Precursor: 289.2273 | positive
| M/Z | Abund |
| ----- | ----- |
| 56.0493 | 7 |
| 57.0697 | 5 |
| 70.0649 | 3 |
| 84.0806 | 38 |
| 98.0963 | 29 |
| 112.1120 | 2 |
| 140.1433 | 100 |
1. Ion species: [M+H]+
2. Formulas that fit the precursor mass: C18H28N2O (-0.5 ppm), C15H29FN2O2 (-4.5 ppm), C11H25FN8 (+4.9 ppm)
3. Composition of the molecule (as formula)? C18H28N2O
4. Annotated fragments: 140.1433 C9H18N+; 98.0963 C6H12N+; 84.0806 C5H10N+; 57.0697 C4H9+; 56.0493 C3H6N+
5. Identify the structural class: Organic acids and derivatives > Carboxylic acids and derivatives > Amino acids, peptides, and analogues
6. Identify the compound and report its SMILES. c1(C)cccc(C)c1NC(=O)C1CCCCN1CCCC
7. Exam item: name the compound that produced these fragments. Levobupivacaine
8. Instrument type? Orbitrap ID-X
9. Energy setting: NCE 60
